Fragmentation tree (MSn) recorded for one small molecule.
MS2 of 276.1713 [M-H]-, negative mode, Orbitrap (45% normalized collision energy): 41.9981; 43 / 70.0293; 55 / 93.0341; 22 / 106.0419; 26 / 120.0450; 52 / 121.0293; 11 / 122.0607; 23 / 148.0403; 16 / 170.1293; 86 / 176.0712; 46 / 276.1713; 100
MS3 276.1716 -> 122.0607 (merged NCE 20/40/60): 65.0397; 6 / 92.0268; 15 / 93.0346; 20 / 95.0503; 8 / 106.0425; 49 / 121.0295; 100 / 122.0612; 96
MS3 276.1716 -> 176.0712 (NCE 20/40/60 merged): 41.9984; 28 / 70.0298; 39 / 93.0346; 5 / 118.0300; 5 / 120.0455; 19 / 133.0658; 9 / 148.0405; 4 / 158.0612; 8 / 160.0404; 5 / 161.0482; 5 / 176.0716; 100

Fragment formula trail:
C15H22N3O2- -(C8H14N2O)-> C7H8NO-
C15H22N3O2- -(C5H12N2)-> C10H10NO2-
1. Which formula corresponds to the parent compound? C15H23N3O2
2. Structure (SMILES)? CC(C(=O)NCc1cccc(O)c1)N1CCN(C)CC1
